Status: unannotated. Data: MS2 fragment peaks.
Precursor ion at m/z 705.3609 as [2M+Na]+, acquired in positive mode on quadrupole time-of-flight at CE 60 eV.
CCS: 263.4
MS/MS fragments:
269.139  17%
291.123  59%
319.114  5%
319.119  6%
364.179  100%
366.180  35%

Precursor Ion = C36H46N10NaO4+
Formula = C18H23N5O2
Smiles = CNc1nc(C)cc(C(=O)NC(Cc2ccccc2)C(=O)N(C)C)n1
